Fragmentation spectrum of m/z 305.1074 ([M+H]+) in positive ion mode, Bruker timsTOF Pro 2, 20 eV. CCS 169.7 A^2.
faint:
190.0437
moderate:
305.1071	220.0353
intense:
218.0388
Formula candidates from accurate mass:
C14H16N4O2S (+2.4 ppm), C12H18FN2O4P (+4.3 ppm), C11H14F2N4O4 (+6.0 ppm), C16H14F2N2O2 (-7.3 ppm), C14H13FN4O3 (+9.7 ppm); 50 CHNOPSFCl formulas within 10 ppm
Suggest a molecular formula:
C14H16N4O2S
Annotate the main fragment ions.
218.0388 C10H8N3OS+
Compound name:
1-(morpholin-4-yl)-2-[(1-phenyl-1H-1,2,4-triazol-3-yl)sulfanyl]ethan-1-one
Give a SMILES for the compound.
O=C(CSc1ncn(-c2ccccc2)n1)N1CCOCC1
